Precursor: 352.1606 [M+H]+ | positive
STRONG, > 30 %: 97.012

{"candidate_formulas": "C16H22FN5OS (+1.2 ppm), C11H22F5N5S (+4.9 ppm), C17H31Cl2NS (-6.0 ppm), C8H18F5N9O (-6.0 ppm), C21H22ClN3 (+8.8 ppm); 51 CHNOPSFCl formulas within 10 ppm", "formula": "C16H22FN5OS", "smiles": "O=C(NCCn1cccn1)NCC1CC(F)CN1Cc1cccs1", "instrument": "Bruker timsTOF Pro 2", "collision_energy": "60 eV", "ccs": "179.3"}
